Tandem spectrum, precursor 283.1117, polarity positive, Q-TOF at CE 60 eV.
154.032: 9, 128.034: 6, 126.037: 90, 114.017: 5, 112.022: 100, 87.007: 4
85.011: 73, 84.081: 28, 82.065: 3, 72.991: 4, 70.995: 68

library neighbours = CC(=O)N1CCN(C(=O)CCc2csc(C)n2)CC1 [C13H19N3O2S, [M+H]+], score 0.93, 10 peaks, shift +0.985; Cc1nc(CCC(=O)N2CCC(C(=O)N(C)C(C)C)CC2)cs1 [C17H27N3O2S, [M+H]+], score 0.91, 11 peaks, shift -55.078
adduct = [M+H]+
candidate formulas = C11H12F2N6O (+1.3 ppm), C13H18N2O3S (+2.2 ppm), C10H16F2N2O5 (+6.0 ppm), C15H16F2O3 (-8.2 ppm), C10H22N2O3S2 (-9.8 ppm); 30 CHNOPSFCl formulas within 10 ppm
formula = C13H18N2O3S
fragments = 154.032 C7H8NOS+, 128.034 C5H6NO3+, 126.037 C6H8NS+, 114.017 C4H4NO3+, 112.022 C5H6NS+, 84.081 C5H10N+, 82.065 C5H8N+
rdbe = 6
groups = carboxylic acid; amide; pyrrolidine; thiazole
smiles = C(=O)(CCc1csc(C)n1)N1CCCC1(C)C(=O)O
name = 2-methyl-1-[3-(2-methyl-1,3-thiazol-4-yl)propanoyl]pyrrolidine-2-carboxylic acid
